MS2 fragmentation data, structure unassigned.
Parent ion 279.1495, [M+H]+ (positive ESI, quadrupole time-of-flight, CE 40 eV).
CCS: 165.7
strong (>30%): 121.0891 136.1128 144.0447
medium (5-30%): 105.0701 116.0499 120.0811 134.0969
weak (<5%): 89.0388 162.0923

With [M+H]+ as the ion type, we get M = 279.1495 - 1.0073 = 278.1422.
A 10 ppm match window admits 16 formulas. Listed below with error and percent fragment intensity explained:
C10H20ClFN6 +0.1 ppm, 78%
C18H18N2O +1.1 ppm, 100%
C8H16F2N8O +2.6 ppm, 91%
C15H19FN2O2 -3.0 ppm, 100%
Tied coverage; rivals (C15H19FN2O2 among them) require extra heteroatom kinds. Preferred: C18H18N2O, +1.1 ppm, RDBE 11.
Annotated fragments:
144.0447 C9H6NO+, loss of C9H13N
136.1128 C9H14N+, loss of C9H5NO
134.0969 C9H12N+, loss of C9H7NO
121.0891 C8H11N+, loss of C10H8NO
120.0811 C8H10N+, loss of C10H9NO
116.0499 C8H6N+, loss of C10H13NO
105.0701 C8H9+, loss of C10H10N2O
Which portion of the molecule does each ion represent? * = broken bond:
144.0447 *C(=O)c1c[nH]c2ccccc12
136.1128 *N(C)c1cc(C)cc(C)c1
134.0969 *N(C)c1cc(C)cc(C)c1
116.0499 *c1c[nH]c2ccccc12
Final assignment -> N-(3,5-dimethylphenyl)-N-methyl-1H-indole-3-carboxamide, C18H18N2O, Cc1cc(C)cc(N(C)C(=O)c2c[nH]c3ccccc23)c1
